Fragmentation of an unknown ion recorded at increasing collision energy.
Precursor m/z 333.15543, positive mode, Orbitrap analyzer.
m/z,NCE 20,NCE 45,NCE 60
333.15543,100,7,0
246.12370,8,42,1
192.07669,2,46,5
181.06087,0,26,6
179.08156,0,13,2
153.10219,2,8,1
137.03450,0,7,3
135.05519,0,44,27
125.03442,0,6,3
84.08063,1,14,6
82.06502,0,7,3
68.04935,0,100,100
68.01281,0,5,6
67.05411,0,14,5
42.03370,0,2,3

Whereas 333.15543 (C16H21N4O4+) is the most intense fragment under gentle conditions, 68.04935 (C4H6N+) prevails under harsh ones.
adduct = [M+H]+
fragments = 246.12370 C13H16N3O2+; 192.07669 C9H10N3O2+; 181.06087 C8H9N2O3+; 179.08156 C9H11N2O2+; 135.05519 C7H7N2O+; 84.08063 C5H10N+; 68.04935 C4H6N+; 67.05411 C5H7+
formula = C16H20N4O4
smiles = O=C(c1cc(=O)[nH]c(C2CC2)n1)N1CCC(N2CCOC2=O)CC1
